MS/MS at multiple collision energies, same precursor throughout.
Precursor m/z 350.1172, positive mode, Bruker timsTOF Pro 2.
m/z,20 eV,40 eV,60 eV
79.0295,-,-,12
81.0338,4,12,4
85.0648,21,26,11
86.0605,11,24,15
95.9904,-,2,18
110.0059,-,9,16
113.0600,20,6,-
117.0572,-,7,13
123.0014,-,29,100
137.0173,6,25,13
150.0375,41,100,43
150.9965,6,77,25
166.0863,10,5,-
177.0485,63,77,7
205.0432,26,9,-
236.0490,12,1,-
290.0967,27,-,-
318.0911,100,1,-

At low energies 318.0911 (C15H16N3O3S+) dominates the spectrum; 123.0014 (C5H3N2S+) does so at high energies.
Adduct: [M+H]+
Fragments: 318.0911 C15H16N3O3S+, 290.0967 C14H16N3O2S+, 236.0490 C10H10N3O2S+, 205.0432 C10H9N2OS+, 177.0485 C9H9N2S+, 166.0863 C9H12NO2+, 150.9965 C6H3N2OS+, 137.0173 C6H5N2S+
Formula: C16H19N3O4S
Smiles: C1CC1C(OC)C(=O)N1CCOCC1c1nc(-c2cccs2)no1
